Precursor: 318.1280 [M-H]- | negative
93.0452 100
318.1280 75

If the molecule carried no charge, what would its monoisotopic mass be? 319.1354. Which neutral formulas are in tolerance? C16H21N3O2S (-0.5 ppm), C11H24F2NO5P (-2.3 ppm), C11H21F4N3OS (+3.5 ppm), C13H22FN3O3S (-4.1 ppm); 23 CHNOPSFCl formulas within 5 ppm. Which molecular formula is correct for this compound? C16H21N3O2S. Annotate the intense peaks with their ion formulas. 93.0452 C5H5N2-. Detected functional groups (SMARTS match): sulfonamide; benzene ring; imidazole. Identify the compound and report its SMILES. CC(C)(C)c1ccc(S(=O)(=O)N2CCc3nc[nH]c3C2)cc1. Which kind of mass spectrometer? Orbitrap ID-X. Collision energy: NCE 20.
